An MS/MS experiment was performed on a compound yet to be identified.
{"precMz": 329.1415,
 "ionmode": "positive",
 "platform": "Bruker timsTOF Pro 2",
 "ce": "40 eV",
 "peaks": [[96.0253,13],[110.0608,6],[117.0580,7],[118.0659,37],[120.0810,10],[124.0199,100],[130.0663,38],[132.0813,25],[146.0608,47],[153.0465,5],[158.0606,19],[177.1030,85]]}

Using [M+H]+, the arithmetic 329.1415 - 1.0073 gives 328.1342 Da for M.
Formula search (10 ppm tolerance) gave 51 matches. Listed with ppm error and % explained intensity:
C10H17FN10S 0.0 ppm, 100%
C14H18F2N4O3 -1.4 ppm, 100%
C17H17FN4O2 +2.0 ppm, 100%
C10H14F2N10O +6.7 ppm, 100%
C12H20N6O3S +7.5 ppm, 100%
The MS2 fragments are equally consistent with C17H17FN4O2 and with C10H17FN10S; C17H17FN4O2 is the formula (+2.0 ppm, RDBE 11).
How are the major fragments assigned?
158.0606 C10H8NO+, loss of C7H10FN3O
132.0813 C9H10N+, loss of C8H8FN3O2
124.0199 C6H3FNO+, loss of C11H15N3O
120.0810 C8H10N+, loss of C9H8FN3O2
96.0253 C5H3FN+, loss of C12H15N3O2
Thus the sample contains 3-fluoro-N-{[(2R,3S)-1-methyl-5-oxo-2-(pyridin-3-yl)pyrrolidin-3-yl]methyl}pyridine-4-carboxamide (C17H17FN4O2), drawn as CN1C(=O)CC(CNC(=O)c2ccncc2F)C1c1cccnc1.
Stereochemistry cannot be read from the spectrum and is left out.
